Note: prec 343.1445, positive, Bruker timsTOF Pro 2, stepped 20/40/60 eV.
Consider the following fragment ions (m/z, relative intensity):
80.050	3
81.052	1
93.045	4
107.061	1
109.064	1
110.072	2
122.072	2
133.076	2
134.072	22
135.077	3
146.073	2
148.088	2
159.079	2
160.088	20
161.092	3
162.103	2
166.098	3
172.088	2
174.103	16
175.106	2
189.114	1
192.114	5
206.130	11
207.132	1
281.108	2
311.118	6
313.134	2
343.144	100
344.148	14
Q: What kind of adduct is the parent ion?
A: [M+H]+
Q: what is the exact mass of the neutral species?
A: 342.1362
Q: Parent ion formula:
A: C14H23N4O4S+
Q: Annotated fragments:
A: 311.118 C13H19N4O3S+, 206.130 C11H16N3O+, 174.103 C10H12N3+, 160.088 C9H10N3+, 134.072 C7H8N3+
Q: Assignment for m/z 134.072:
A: C7H8N3+
Q: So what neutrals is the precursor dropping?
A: CH4O (methanol) to 311.118
Q: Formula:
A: C14H22N4O4S
Q: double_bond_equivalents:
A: 6
Q: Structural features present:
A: methoxy, aniline nitrogen, sulfonamide, pyrrolidine, pyrimidine
Q: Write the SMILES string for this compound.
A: c1(N2CC(OC)CC2CNS(=O)(=O)C2COC2)cc(C)ncn1
